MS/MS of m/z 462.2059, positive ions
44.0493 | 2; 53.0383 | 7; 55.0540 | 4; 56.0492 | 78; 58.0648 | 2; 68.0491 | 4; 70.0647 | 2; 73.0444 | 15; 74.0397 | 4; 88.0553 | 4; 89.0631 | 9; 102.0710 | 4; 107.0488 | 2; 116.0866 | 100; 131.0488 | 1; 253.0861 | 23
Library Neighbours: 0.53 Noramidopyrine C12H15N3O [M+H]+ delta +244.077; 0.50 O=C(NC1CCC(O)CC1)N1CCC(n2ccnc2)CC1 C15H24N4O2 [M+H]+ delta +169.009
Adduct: [M+H]+
Neutral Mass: 461.2002
Formula: C28H28FNO4
Precursor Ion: C28H29FNO4+
Groups: phenol; tertiary amine; benzene ring
Smiles: c1cc(O)cc(C2=C(C)c3cc(O)ccc3OC2c2ccc(OCCN3CC(CF)C3)cc2)c1
Instrument: Orbitrap ID-X
Collision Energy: NCE 60
